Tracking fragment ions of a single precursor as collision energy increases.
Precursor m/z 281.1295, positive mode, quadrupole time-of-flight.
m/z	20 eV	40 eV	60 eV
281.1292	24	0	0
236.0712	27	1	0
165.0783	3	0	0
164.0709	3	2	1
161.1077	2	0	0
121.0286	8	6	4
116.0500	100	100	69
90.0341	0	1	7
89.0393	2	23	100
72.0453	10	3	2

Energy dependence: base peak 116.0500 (C8H6N+) at low CE -> 89.0393 (C7H5+) at high CE.
Question: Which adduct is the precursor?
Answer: [M+H]+
Question: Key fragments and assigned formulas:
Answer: 236.0712 C15H10NO2+, 116.0500 C8H6N+, 89.0393 C7H5+, 72.0453 C3H6NO+
Question: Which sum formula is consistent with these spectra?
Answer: C17H16N2O2
Question: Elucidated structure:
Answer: CN(C)C(=O)c1ccccc1OCc1ccc(C#N)cc1
Question: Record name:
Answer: 2-[(4-cyanophenyl)methoxy]-N,N-dimethylbenzamide
